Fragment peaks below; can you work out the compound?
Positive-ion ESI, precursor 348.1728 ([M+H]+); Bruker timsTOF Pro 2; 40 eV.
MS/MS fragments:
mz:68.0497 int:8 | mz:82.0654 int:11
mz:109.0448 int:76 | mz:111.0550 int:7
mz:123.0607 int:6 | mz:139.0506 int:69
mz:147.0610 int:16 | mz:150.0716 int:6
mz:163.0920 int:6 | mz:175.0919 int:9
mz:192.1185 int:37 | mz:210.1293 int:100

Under [M+H]+, neutral M equals 348.1728 - 1.0073 = 347.1655 Da.
52 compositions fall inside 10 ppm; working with C18H22FN3O3 (+2.9 ppm; RDBE 9).
Diagnostic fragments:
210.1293 C12H17FNO+, loss of C6H6N2O2
192.1185 C12H15FN+, loss of C6H8N2O3
175.0919 C12H12F+, loss of C6H11N3O3
147.0610 C10H8F+, loss of C8H15N3O3
139.0506 C6H7N2O2+, loss of C12H16FNO
109.0448 C7H6F+, loss of C11H17N3O3; fluorobenzyl
82.0654 C5H8N+, loss of C13H15FN2O3
The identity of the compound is Cc1noc(CCC(=O)N2CCC(CO)(Cc3ccc(F)cc3)C2)n1, formula C18H22FN3O3.
